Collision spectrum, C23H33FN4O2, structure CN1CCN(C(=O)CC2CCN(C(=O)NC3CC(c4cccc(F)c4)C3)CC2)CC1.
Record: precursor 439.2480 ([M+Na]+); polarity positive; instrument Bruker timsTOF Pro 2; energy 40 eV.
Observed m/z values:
[73.030, 6%],[159.067, 7%],[219.180, 5%],[248.173, 100%] "C12H23N3NaO+",[379.160, 2%],[439.252, 90%] "C23H33FN4NaO2+"
CCS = 217.3
